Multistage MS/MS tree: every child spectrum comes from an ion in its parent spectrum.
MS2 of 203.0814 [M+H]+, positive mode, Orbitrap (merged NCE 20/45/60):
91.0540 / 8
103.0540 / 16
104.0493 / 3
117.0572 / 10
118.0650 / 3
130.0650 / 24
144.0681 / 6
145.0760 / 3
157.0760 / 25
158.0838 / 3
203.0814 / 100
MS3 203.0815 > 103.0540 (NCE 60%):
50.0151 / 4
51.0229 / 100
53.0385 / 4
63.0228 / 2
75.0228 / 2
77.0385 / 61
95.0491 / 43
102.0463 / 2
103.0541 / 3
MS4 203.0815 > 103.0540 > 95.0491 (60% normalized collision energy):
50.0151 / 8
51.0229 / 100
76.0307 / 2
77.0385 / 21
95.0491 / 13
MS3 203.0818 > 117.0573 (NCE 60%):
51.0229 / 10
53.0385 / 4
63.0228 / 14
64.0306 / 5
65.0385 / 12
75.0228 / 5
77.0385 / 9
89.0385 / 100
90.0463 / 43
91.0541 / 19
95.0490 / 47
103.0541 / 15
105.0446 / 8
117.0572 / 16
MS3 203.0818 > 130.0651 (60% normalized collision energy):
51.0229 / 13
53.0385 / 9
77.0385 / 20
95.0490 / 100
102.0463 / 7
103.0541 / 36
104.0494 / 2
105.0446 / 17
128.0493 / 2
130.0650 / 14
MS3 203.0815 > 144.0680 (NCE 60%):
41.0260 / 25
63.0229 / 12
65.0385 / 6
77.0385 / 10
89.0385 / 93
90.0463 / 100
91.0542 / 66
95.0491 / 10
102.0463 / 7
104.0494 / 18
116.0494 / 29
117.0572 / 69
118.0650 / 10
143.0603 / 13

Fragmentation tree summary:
C11H11N2O2+ -(C2H3O2)-> C9H8N2+
Molecular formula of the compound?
C11H10N2O2
Suggested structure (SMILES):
O=C(O)Cn1cncc1-c1ccccc1
